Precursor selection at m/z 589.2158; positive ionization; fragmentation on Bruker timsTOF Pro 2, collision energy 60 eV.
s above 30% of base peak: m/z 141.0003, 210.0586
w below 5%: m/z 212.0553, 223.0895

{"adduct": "[2M+H]+", "neutral_mass": "294.1038", "formula": "C14H18N2O3S", "smiles": "O=C(NC1CC1)C1CCCN1S(=O)(=O)c1ccccc1"}
